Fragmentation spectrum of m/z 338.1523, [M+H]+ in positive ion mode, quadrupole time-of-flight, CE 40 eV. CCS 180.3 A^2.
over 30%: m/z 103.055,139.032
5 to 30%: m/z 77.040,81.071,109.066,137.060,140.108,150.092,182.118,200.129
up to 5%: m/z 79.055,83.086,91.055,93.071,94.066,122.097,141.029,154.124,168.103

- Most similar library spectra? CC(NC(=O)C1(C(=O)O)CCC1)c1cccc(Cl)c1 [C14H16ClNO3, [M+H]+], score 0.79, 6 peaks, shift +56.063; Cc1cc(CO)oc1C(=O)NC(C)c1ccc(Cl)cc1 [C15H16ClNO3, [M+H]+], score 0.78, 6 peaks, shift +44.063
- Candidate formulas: C18H24ClNO3 (+1.6 ppm), C16H20FN3O4 (+3.7 ppm), C9H23N9OS2 (-5.0 ppm); 48 CHNOPSFCl formulas within 10 ppm
- Give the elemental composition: C18H24ClNO3
- Top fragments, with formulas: 200.129 C10H18NO3+; 182.118 C10H16NO2+; 140.108 C8H14NO+; 139.032 C8H8Cl+; 103.055 C8H7+
- Peaks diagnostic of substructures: 77.040 = phenyl
- Enter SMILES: COC(=O)C1CCC(C(=O)N(C)C(C)c2ccccc2Cl)CC1
